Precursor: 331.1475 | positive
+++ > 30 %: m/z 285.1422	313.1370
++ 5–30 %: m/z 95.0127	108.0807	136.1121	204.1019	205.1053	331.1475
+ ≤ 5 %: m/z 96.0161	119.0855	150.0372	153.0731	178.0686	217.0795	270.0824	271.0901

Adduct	[M+H]+
Neutral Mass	330.1402
Candidate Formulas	C18H22N2O2S (+0.1 ppm), C16H16F2N6 (-0.7 ppm), C11H22N8S2 (-2.0 ppm), C15H23FN2O3S (-3.4 ppm), C16H27O3PS (-4.9 ppm); 30 CHNOPSFCl formulas within 5 ppm
Formula	C18H22N2O2S
Groups	lactone, aniline nitrogen, benzene ring, thiazole
Smiles	CCCC1CC(C)(c2csc(Nc3ccc(C)cc3)n2)OC1=O
Instrument	Orbitrap ID-X
Collision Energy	NCE 30
